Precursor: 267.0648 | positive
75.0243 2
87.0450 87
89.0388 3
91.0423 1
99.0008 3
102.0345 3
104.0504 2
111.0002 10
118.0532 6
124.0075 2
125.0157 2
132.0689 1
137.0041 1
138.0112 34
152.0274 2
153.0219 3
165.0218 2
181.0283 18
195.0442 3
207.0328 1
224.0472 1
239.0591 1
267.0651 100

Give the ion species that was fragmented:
[M+H]+
So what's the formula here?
C11H11ClN4O2
Label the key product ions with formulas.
181.0283 C7H6ClN4+; 111.0002 C6H4Cl+; 87.0450 C4H7O2+
Structurally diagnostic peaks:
125.0157 = chlorobenzyl
Assigned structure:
COC(=O)CCn1nnc(-c2ccc(Cl)cc2)n1
MS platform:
Bruker timsTOF Pro 2
CE:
20/40/60 eV combined
Collision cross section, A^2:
159.4
